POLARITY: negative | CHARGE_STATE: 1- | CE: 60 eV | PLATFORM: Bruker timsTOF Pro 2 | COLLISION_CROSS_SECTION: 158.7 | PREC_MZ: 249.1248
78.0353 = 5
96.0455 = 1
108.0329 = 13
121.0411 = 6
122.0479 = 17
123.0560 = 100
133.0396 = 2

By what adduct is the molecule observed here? [M-H]-
Q: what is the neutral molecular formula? C13H18N2O3
Putative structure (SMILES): Cc1ccc(NC(=O)C(C)(O)C2CCC2)c(O)n1
